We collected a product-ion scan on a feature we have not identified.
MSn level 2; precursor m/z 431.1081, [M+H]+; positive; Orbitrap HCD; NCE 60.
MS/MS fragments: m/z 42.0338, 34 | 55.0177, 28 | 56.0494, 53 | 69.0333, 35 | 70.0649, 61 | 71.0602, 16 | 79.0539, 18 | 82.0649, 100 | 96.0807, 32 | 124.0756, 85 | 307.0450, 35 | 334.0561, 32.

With [M+H]+ as the ion type, we get M = 431.1081 - 1.0073 = 430.1008.
formula_candidates=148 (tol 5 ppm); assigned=C21H17ClF2N4O2; error=0.0 ppm; rdbe=14
Can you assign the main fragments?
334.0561 C16H11ClF2N3O+, loss of C5H7NO
124.0756 C7H10NO+, loss of C14H8ClF2N3O
96.0807 C6H10N+, loss of C15H8ClF2N3O2
82.0649 C5H8N+, loss of C16H10ClF2N3O2
70.0649 C4H8N+, loss of C17H10ClF2N3O2
69.0333 C4H5O+, loss of C17H13ClF2N4O
56.0494 C3H6N+, loss of C18H12ClF2N3O2
55.0177 C3H3O+, loss of C18H15ClF2N4O
42.0338 C2H4N+, loss of C19H14ClF2N3O2
All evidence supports C21H17ClF2N4O2 with the connectivity C=CC(=O)N1CCN(c2ncnc3c(F)c(-c4c(O)cccc4F)c(Cl)cc23)CC1.
